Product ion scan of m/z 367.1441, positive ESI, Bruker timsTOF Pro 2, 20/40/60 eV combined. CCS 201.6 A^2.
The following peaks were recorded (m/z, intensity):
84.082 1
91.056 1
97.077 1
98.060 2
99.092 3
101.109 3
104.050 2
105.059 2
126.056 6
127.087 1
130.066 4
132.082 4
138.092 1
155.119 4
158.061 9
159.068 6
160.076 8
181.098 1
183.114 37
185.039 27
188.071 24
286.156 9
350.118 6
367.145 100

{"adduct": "[M+H]+", "formula": "C16H22N4O4S", "smiles": "CC1CN(C(=O)C2CC(=O)N(c3cccc(S(N)(=O)=O)c3)C2)CCN1", "name": "3-[4-(3-methylpiperazine-1-carbonyl)-2-oxopyrrolidin-1-yl]benzene-1-sulfonamide"}
